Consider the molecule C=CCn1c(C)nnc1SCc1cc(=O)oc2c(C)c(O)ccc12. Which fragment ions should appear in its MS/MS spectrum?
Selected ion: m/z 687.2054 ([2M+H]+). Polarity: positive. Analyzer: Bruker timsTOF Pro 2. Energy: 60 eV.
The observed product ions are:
peak_mz = 116.029 | int = 16
peak_mz = 124.088 | int = 18
peak_mz = 140.029 | int = 34
peak_mz = 156.059 | int = 13
peak_mz = 173.097 | int = 3
peak_mz = 185.100 | int = 3
peak_mz = 189.058 | int = 3
peak_mz = 190.061 | int = 5
peak_mz = 220.019 | int = 3
peak_mz = 229.086 | int = 53
peak_mz = 344.106 | int = 100
